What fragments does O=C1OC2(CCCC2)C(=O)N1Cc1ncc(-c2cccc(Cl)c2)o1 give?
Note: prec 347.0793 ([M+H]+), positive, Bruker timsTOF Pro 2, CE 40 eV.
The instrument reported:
small (0-5%): 102.0469 / 67.0548
medium (5-30%): 95.0496
large (30-100%): 137.0156 / 192.0211
CCS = 186.4
